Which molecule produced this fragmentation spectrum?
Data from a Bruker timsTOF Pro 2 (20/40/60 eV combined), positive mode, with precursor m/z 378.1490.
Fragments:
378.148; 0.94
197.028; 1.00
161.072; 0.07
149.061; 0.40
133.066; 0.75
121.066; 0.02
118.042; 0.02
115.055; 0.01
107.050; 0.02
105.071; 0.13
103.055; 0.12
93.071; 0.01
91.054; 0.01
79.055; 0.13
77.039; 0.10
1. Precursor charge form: [M+H]+
2. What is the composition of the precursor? C18H24N3O4S+
3. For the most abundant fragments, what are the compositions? 197.028 C9H9O3S+; 133.066 C9H9O+; 105.071 C8H9+; 103.055 C8H7+; 79.055 C6H7+
4. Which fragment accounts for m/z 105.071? C8H9+
5. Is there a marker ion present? 77.039 = phenyl
6. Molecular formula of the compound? C18H23N3O4S
7. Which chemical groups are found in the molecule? aniline nitrogen; sulfonamide; benzene ring
8. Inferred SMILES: CC1Cc2cc(S(=O)(=O)Nc3nnc(CC4CCCCC4)o3)ccc2O1
